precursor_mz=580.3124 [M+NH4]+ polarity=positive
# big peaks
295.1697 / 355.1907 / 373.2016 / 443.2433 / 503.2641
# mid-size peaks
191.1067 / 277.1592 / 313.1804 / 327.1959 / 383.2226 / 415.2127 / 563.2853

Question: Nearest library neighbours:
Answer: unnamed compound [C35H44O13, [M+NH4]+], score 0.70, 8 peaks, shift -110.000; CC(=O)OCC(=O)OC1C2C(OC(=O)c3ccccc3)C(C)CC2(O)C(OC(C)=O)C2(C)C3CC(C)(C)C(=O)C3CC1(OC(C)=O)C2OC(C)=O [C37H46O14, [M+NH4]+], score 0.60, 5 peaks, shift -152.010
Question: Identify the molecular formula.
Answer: C30H42O10
Question: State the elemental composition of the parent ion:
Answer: C30H46NO10+
Question: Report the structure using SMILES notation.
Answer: C1C2C(C(=O)C3(C)C(OC(C)=O)C4C(OC(=O)CCC)C(C)CC4(OC(C)=O)C(=O)C23C)C(OC(C)=O)C1(C)C
Question: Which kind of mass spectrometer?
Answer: Orbitrap ID-X
Question: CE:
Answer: 15% (normalized)
